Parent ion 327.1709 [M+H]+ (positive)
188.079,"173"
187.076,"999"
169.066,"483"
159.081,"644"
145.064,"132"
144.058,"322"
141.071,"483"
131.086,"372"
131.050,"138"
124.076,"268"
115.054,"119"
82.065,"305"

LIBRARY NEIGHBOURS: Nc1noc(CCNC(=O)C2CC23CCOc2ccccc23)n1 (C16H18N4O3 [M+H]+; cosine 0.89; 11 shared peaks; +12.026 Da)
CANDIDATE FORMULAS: C19H22N2O3 (+1.8 ppm), C12H19FN8O2 (+6.5 ppm), C16H26N2O3S (-8.6 ppm); 38 CHNOPSFCl formulas within 10 ppm
FORMULA: C19H22N2O3
PRECURSOR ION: C19H23N2O3+
SMILES: Cc1noc(C)c1CCNC(=O)C1CC12CCOc1ccccc12
INSTRUMENT: Bruker timsTOF Pro 2
COLLISION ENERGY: 40 eV
CCS: 164.7
